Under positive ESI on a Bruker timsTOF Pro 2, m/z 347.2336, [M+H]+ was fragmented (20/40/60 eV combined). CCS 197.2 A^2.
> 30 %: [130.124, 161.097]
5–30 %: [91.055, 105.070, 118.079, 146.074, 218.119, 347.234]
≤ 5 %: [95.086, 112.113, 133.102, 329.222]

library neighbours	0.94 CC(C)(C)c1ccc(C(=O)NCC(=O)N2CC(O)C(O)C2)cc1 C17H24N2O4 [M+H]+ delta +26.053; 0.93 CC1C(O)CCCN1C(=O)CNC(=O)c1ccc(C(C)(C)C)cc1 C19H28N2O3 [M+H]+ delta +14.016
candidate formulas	C20H30N2O3 (+2.0 ppm), C15H31ClN6O (+4.4 ppm), C17H34N2O3S (-7.8 ppm), C16H26N8O (+9.7 ppm); 20 CHNOPSFCl formulas within 10 ppm
formula	C20H30N2O3
fragments	218.119 C13H16NO2+, 161.097 C11H13O+, 146.074 C10H10O+, 130.124 C7H16NO+, 118.079 C9H10+
rdbe	7
smiles	CCC1C(CO)CCN1C(=O)CNC(=O)c1ccc(C(C)(C)C)cc1
